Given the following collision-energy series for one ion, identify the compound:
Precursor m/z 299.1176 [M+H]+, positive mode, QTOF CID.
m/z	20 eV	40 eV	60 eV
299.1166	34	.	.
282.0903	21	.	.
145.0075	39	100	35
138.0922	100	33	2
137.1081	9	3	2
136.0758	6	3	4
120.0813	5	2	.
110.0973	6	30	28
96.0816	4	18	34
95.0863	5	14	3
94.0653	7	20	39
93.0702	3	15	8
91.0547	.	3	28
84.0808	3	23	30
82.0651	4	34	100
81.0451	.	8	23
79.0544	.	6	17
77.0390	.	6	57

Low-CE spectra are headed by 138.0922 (C8H12NO+); high-CE spectra are headed by 82.0651 (C5H8N+).
Peak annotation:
282.0903 C12H16N3O3S+, 145.0075 C4H5N2O2S+, 138.0922 C8H12NO+, 110.0973 C7H12N+, 96.0816 C6H10N+, 95.0863 C7H11+, 94.0653 C6H8N+, 93.0702 C7H9+
Proposed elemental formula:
C12H18N4O3S
What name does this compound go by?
1-methyl-N-{6-oxo-5-azaspiro[3.5]nonan-9-yl}-1H-pyrazole-4-sulfonamide
What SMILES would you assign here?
Cn1cc(S(=O)(=O)NC2CCC(=O)NC23CCC3)cn1
